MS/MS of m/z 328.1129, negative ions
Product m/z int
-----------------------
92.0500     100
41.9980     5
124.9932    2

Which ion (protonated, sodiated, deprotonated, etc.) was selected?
[M-H]-
What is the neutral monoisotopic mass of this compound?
329.1198
Possible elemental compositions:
C17H19N3O2S (+1.2 ppm), C11H25Cl2N5S (-1.8 ppm), C15H21FNO4P (+2.9 ppm), C14H23ClF3NS (+3.0 ppm); 25 CHNOPSFCl formulas within 5 ppm
State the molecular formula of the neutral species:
C17H19N3O2S
Diagnostic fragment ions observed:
41.9980 = cyanate
Functional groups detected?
amide, thioether, pyridine
Annotation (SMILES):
O=C(NCCc1ccncc1)c1ccc(OC2CCSC2)nc1
Instrument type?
Orbitrap ID-X
Collision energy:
60% (normalized)
